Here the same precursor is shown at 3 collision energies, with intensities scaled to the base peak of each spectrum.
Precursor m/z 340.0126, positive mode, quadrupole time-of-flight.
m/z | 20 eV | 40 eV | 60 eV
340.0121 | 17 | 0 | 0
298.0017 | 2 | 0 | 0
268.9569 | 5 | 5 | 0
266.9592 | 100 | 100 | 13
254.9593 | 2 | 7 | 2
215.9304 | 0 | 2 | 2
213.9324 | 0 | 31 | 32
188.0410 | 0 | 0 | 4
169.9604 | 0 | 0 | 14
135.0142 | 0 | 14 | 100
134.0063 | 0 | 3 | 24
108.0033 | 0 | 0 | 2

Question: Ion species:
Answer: [M+H]+
Question: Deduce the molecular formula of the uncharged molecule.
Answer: C13H14BrN3OS
Question: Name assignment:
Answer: N-{2-[4-(5-bromopyridin-2-yl)-1,3-thiazol-2-yl]ethyl}-N-methylacetamide
Question: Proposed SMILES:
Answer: CC(=O)N(C)CCc1nc(-c2ccc(Br)cn2)cs1
